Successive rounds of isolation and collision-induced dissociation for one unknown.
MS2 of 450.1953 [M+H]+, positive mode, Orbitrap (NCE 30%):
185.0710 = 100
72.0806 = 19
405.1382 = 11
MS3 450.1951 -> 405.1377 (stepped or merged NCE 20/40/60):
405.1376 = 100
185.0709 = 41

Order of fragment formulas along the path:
C24H28N5O2S+ -(C2H7N)-> C22H21N4O2S+
{"formula": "C24H27N5O2S", "smiles": "N(C)(C)CCN(C(=O)c1cnn(-c2ccccc2)c1C)c1nc2c(OC)ccc(C)c2s1"}
